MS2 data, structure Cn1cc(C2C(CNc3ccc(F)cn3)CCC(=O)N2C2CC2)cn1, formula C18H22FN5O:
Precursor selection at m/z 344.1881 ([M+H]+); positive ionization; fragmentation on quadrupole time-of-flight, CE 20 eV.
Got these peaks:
strong (>30%): 220.145 [C12H18N3O+]
medium (5-30%): 125.051 [C6H6FN2+] 133.076 [C8H9N2+] 163.087 [C9H11N2O+] 175.087 [C10H11N2O+] 232.145 [C13H18N3O+]
weak (<5%): 121.077 [C7H9N2+] 344.189 [C18H23FN5O+]
CCS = 179.3
